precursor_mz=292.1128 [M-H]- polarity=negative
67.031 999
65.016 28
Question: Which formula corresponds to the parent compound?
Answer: C14H19N3O2S
Question: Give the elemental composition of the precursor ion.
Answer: C14H18N3O2S-
Question: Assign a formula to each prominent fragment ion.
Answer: 67.031 C3H3N2-
Question: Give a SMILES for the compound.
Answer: C(C)(Cn1cccn1)NS(=O)(=O)c1cc(C)ccc1C
Question: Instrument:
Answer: Bruker timsTOF Pro 2
Question: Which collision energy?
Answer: 60 eV
Question: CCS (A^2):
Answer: 166.9
